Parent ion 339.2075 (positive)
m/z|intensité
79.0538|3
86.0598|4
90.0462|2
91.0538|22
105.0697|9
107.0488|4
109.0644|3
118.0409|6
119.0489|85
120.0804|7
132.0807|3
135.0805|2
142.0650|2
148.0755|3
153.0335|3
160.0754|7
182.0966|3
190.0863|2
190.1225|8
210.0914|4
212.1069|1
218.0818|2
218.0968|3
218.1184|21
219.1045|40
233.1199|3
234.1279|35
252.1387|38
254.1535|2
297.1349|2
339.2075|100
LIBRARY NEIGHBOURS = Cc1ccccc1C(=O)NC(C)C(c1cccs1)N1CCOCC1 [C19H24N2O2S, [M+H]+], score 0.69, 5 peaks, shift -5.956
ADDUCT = [M+H]+
FORMULA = C21H26N2O2
FRAGMENTS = 252.1387 C17H18NO+, 219.1045 C16H13N+, 119.0489 C8H7O+
NEUTRAL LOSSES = C4H9NO (morpholine) to 252.1387
DIAGNOSTIC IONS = 91.0538 = benzyl/tropylium
SMILES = CC(C)c1ccccc1NC(=O)c1ccc(CN2CCOCC2)cc1
INSTRUMENT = Orbitrap ID-X
COLLISION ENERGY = stepped or merged NCE 20/30/60
